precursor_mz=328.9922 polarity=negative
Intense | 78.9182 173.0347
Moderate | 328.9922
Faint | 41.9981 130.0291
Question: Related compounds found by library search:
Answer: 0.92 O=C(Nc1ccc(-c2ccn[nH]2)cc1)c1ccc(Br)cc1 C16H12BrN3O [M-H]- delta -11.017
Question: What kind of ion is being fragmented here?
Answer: [M-H]-
Question: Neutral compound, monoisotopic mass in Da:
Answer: 330.0004
Question: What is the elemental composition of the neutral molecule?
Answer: C15H11BrN2O2
Question: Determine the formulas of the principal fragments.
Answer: 173.0347 C9H5N2O2-, 130.0291 C8H4NO-, 78.9182 Br-
Question: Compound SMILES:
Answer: O=C1Cc2cc(NC(=O)c3ccc(Br)cc3)ccc2N1
Question: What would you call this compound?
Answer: 4-bromo-N-(2-oxoindolin-5-yl)benzamide
Question: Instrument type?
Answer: Orbitrap ID-X
Question: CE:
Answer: 45% (normalized)
